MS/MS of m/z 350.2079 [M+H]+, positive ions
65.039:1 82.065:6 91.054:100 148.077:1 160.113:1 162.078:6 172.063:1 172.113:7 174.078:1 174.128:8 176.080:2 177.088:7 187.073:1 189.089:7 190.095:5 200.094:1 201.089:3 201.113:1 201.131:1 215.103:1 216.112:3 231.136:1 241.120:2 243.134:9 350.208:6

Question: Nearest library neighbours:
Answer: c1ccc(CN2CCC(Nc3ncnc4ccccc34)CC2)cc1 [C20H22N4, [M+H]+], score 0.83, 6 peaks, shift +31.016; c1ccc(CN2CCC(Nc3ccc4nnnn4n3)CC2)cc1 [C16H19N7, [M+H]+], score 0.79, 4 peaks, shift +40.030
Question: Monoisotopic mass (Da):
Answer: 349.2015
Question: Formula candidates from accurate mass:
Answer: C19H23N7 (-2.5 ppm), C18H28ClN5 (-7.7 ppm), C15H31N3O4S (-8.3 ppm), C21H29ClFN (+9.6 ppm); 28 CHNOPSFCl formulas within 10 ppm
Question: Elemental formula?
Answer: C19H23N7
Question: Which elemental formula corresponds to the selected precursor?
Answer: C19H24N7+
Question: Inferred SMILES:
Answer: Nc1c(NCC2CCN(Cc3ccccc3)C2)ncnc1-n1cccn1
Question: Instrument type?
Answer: Bruker timsTOF Pro 2
Question: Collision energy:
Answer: 40 eV
Question: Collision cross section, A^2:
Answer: 182.3
